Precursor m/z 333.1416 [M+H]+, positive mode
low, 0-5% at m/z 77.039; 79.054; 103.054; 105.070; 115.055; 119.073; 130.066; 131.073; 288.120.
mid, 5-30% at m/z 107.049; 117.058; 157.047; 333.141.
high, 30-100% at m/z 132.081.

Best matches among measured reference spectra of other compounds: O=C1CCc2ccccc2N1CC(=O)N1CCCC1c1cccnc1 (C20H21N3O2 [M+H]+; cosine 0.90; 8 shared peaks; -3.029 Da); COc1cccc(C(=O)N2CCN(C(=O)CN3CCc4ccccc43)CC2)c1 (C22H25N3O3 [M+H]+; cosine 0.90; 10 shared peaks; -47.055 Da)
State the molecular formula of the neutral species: C18H18F2N2O2
Canonical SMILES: O=C(CN1CCc2ccccc21)NCc1ccc(OC(F)F)cc1
Exam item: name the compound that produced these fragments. N-{[4-(difluoromethoxy)phenyl]methyl}-2-(2,3-dihydro-1H-indol-1-yl)acetamide
Instrument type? Bruker timsTOF Pro 2
Collision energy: stepped 20/40/60 eV
Collision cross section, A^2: 180.9
